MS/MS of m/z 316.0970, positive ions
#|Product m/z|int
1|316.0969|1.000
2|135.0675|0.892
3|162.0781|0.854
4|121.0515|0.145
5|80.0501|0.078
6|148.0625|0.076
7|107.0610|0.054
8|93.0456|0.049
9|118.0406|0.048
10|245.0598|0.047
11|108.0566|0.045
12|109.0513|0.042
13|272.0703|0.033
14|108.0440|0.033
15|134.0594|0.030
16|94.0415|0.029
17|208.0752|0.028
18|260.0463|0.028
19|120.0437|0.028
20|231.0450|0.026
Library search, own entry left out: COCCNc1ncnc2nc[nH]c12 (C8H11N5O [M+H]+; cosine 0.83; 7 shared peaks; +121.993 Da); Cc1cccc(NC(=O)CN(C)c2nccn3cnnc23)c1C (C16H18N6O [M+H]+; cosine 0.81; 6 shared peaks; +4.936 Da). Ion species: [M+H]+. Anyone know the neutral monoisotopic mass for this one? 315.0887. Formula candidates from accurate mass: C15H14ClN5O (+3.3 ppm), C9H16ClF2N5O3 (-4.0 ppm), C18H12F3NO (+8.3 ppm); 53 CHNOPSFCl formulas within 10 ppm. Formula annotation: C15H14ClN5O. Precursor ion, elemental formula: C15H15ClN5O+. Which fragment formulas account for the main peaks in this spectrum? 272.0703 C13H11ClN5+; 162.0781 C7H8N5+; 148.0625 C6H6N5+; 121.0515 C5H5N4+. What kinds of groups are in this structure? benzene ring, morpholine, pyrazole, pyrimidine, aryl chloride. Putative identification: 2-(4-chlorophenyl)-4-{1H-pyrazolo[3,4-d]pyrimidin-4-yl}morpholine. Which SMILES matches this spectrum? Clc1ccc(C2CN(c3ncnc4[nH]ncc34)CCO2)cc1. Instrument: Bruker timsTOF Pro 2. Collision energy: 40 eV.
